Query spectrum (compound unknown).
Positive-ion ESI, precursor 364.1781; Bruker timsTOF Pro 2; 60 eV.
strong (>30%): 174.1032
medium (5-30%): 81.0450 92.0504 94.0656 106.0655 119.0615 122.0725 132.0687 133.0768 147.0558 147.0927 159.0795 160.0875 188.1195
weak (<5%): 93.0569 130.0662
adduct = [M+H]+
neutral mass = 363.1695
formula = C20H21N5O2
groups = amide; lactam; benzene ring; pyrazole; pyrimidine
smiles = Cc1cc2nc(C)c(CCC(=O)N3CC(=O)Nc4ccccc43)c(C)n2n1
name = 4-(3-{2,5,7-trimethylpyrazolo[1,5-a]pyrimidin-6-yl}propanoyl)-1,2,3,4-tetrahydroquinoxalin-2-one
